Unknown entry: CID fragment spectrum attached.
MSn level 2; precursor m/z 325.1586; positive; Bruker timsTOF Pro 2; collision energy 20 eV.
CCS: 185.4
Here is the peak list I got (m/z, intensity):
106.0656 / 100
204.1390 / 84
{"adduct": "[M+H]+", "neutral_mass": "324.1508", "formula": "C16H24N2O3S", "groups": "amide; sulfonamide; benzene ring", "smiles": "C=CCNS(=O)(=O)Cc1ccc(NC(=O)CC(C)(C)C)cc1"}
